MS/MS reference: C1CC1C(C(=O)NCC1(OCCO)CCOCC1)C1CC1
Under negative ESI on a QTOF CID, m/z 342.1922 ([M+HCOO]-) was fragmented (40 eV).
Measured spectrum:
138.0915 / 0.95 <C8H12NO->
204.1395 / 1.00 <C13H18NO->
206.1537 / 0.14 <C13H20NO->
216.1339 / 0.10
216.1408 / 0.18
234.1503 / 0.84 <C14H20NO2->
252.1593 / 0.12 <C14H22NO3->
296.1883 / 0.03
